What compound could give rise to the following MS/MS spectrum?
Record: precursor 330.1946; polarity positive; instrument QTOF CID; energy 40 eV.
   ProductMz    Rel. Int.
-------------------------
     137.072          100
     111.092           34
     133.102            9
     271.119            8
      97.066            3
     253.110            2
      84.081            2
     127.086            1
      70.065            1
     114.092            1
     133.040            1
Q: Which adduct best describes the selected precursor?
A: [M+H]+
Q: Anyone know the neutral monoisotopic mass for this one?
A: 329.1852
Q: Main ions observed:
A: 271.119 C14H15N4O2+, 137.072 C7H9N2O+, 111.092 C6H11N2+
Q: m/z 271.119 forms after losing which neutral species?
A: C3H9N
Q: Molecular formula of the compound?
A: C17H23N5O2
Q: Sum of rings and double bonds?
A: 9
Q: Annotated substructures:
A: amide; urea; benzene ring; pyrazole
Q: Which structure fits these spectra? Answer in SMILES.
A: O=C(Nc1cccc(NC(=O)c2c(C)nn(C)c2C)c1)NC(C)C
